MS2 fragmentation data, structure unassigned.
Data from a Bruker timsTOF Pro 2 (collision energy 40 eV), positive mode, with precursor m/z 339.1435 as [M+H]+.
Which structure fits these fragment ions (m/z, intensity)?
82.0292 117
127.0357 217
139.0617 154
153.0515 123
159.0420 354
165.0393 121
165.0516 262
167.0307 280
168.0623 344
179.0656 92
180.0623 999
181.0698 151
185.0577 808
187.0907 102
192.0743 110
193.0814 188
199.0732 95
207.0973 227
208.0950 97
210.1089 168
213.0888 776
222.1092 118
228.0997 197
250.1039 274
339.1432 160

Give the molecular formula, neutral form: C16H17F3N4O
Enter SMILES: CC1CCN(C(=O)c2cnnn2C)C1c1ccc(C(F)(F)F)cc1
Q: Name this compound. 1-methyl-5-{3-methyl-2-[4-(trifluoromethyl)phenyl]pyrrolidine-1-carbonyl}-1H-1,2,3-triazole
